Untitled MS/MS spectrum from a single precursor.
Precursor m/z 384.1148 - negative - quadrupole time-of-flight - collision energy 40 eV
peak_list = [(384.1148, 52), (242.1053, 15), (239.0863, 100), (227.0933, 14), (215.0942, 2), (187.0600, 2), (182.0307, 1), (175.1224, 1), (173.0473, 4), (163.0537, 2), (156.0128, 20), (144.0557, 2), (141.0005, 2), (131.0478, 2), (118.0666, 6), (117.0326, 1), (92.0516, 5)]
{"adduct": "[M-H]-", "formula": "C18H19N5O3S", "smiles": "O=C(c1ccc2[nH]nnc2c1)N1CCC(NS(=O)(=O)c2ccccc2)CC1"}
